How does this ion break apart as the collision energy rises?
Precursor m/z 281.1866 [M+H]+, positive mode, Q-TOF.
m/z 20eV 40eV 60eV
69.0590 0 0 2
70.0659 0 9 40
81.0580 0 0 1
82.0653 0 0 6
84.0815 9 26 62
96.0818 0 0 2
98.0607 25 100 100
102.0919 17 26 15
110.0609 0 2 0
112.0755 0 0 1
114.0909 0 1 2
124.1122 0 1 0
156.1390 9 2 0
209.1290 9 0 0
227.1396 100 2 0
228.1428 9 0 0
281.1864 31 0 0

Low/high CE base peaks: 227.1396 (C11H19N2O3+) / 98.0607 (C5H8NO+).
Provide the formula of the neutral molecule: C15H24N2O3. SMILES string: O=C1CCCC(C(=O)N2CCC(OCC3CC3)CC2)N1.
